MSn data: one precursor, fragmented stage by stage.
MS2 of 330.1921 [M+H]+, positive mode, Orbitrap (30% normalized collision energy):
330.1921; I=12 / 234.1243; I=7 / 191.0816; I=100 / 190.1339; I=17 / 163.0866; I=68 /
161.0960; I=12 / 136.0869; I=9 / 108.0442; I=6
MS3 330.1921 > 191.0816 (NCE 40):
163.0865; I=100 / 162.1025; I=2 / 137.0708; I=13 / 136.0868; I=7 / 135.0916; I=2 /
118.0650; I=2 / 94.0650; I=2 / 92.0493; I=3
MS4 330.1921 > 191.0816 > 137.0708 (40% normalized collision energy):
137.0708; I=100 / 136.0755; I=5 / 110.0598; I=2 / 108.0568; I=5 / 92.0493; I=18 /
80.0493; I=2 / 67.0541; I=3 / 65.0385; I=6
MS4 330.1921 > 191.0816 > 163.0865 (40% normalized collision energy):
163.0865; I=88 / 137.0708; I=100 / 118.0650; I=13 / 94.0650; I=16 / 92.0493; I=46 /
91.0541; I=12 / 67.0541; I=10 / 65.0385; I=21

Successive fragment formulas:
C17H24N5O2+ -(C7H13N3)-> C10H11N2O2+ -(C3H2O)-> C7H9N2O+
C17H24N5O2+ -(C7H13N3)-> C10H11N2O2+ -(CO)-> C9H11N2O+
Question: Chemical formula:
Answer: C17H23N5O2
Question: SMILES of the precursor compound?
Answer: c1(C)cc(C)n(CCNC(=O)C(C)n2nc3c(cc2=O)CCC3)n1
